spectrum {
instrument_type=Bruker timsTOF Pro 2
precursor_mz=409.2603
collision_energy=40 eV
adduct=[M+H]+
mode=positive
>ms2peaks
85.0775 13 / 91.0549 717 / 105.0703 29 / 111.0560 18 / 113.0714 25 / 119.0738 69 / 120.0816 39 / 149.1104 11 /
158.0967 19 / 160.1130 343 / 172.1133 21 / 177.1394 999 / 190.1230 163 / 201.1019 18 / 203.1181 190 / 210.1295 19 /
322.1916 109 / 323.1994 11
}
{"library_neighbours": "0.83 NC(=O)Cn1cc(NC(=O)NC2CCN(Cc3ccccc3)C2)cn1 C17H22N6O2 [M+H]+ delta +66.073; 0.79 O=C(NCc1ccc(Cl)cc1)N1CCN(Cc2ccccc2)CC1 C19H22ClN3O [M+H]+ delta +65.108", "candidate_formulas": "C24H32N4O2 (+1.2 ppm), C18H37ClN4O4 (+6.6 ppm), C17H37N4O5P (+7.0 ppm), C21H42ClO3P (-7.3 ppm), C20H28N10 (+7.8 ppm); 46 CHNOPSFCl formulas within 10 ppm", "formula": "C24H32N4O2", "precursor_ion": "C24H33N4O2+", "fragments": "177.1394 C11H17N2+; 160.1130 C11H14N+; 91.0549 C7H7+", "smiles": "O=C(NCc1ccc(CN2CCC(O)C2)cc1)NC1CCN(Cc2ccccc2)C1"}
